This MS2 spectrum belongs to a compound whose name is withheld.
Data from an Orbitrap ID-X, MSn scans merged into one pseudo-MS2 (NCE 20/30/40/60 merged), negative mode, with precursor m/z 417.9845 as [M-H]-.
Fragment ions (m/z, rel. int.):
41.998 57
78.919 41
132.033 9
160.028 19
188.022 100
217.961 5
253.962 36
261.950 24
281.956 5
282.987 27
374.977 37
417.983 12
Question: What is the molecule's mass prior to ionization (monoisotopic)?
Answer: 418.9917
Question: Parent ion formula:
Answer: C17H10BrFN3O4-
Question: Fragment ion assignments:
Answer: 374.977 C16H9BrFN2O3-; 282.987 C14H8BrN2-; 188.022 C9H4N2O3-; 78.919 Br-; 41.998 CNO-
Question: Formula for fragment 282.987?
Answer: C14H8BrN2-
Question: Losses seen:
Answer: CHNO (isocyanic acid) to 374.977
Question: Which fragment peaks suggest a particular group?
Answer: 78.919 = bromide; 41.998 = cyanate
Question: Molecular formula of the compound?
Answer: C17H11BrFN3O4
Question: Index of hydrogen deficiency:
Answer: 13
Question: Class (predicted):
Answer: Benzenoids > Benzene and substituted derivatives > Halobenzenes
Question: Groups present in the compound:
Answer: imide, benzene ring, aryl fluoride, aryl bromide
Question: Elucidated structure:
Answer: N1(Cc2ccc(Br)cc2F)C(=O)c2cccn2C2(CC(=O)NC2=O)C1=O
Question: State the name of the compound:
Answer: Ranirestat
